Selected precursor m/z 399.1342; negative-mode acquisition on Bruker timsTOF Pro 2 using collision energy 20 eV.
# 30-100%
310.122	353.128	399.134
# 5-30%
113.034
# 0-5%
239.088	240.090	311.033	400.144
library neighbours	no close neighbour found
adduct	[M+HCOO]-
candidate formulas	C15H22N4O4S (-0.5 ppm), C13H24F5O3P (-6.6 ppm), C18H24ClFN2S (+7.7 ppm), C8H22F3N6O4P (-9.1 ppm), C9H22ClF3N6O3 (-9.6 ppm); 76 CHNOPSFCl formulas within 10 ppm
formula	C15H22N4O4S
smiles	CC(NC(N)=O)C(=O)N1CCc2c(cccc2S(=O)(=O)N(C)C)C1
